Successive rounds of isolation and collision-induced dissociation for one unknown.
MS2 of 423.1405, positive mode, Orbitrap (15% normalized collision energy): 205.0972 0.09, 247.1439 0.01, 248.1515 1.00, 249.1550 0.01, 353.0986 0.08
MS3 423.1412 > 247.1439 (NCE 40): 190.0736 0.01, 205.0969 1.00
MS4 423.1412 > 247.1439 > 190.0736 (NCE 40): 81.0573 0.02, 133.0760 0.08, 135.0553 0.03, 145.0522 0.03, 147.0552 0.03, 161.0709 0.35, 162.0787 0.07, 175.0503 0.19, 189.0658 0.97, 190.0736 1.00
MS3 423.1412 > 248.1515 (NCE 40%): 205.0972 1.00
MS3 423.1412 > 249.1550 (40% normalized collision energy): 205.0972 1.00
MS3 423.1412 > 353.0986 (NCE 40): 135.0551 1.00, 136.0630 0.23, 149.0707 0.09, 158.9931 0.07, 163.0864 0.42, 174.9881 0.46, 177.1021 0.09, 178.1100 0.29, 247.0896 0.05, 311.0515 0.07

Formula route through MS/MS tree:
C20H27N2O4S2+ -(C6H8O2S2)-> C14H19N2O2+ -(C4H9)-> C10H10N2O2+
C20H27N2O4S2+ -(C4H6O)-> C16H21N2O3S2+
Question: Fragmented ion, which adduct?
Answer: [M+H]+
Question: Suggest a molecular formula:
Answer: C20H26N2O4S2
Question: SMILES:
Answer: N(c1ccc2c(c1)N(CCC)C(=O)C(C)(C)CO2)S(=O)(=O)c1ccc(CC)s1
